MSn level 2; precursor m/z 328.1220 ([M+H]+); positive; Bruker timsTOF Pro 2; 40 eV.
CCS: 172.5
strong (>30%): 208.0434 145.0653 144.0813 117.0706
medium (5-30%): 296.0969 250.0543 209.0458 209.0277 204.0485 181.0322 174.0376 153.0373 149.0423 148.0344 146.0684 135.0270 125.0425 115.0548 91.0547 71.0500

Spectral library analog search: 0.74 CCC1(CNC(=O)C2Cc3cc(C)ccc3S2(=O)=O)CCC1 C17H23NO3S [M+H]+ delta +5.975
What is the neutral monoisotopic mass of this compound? 327.1140
Possible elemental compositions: C15H21NO5S (+2.1 ppm), C17H18N3O2P (+3.2 ppm), C12H20ClF2N3O3 (-4.3 ppm); 49 CHNOPSFCl formulas within 10 ppm
Suggest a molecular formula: C15H21NO5S
Assign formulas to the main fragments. 208.0434 C10H10NO2S+; 145.0653 C10H9O+; 144.0813 C10H10N+; 135.0270 C8H7S+; 125.0425 C7H9S+; 117.0706 C9H9+; 115.0548 C9H7+; 91.0547 C7H7+
Diagnostic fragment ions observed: 91.0547 = benzyl/tropylium
Which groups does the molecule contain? amide, sulfone, alcohol, methoxy, benzene ring
Structural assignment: COCCC(CO)NC(=O)C1Cc2cc(C)ccc2S1(=O)=O
